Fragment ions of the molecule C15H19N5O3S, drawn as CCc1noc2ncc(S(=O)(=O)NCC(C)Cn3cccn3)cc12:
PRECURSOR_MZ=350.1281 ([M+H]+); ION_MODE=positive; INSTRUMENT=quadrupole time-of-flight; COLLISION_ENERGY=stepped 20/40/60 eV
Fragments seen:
- abundant (above 30% of base peak): 350.1290 [C15H20N5O3S+]
- less abundant (5-30%): 92.0136 / 119.0248 [C6H3N2O+] / 123.0924 [C7H11N2+] / 147.0559 [C8H7N2O+] / 175.0627 / 182.9869 [C6H3N2O3S+] / 211.0181 [C8H7N2O3S+] / 322.0982 [C13H16N5O3S+]
- low abundance (below 5%): 81.0451 [C4H5N2+] / 91.0294 [C5H3N2+] / 212.0141 / 240.0445 [C9H10N3O3S+] / 254.0603 [C10H12N3O3S+] / 282.0920 [C12H16N3O3S+]
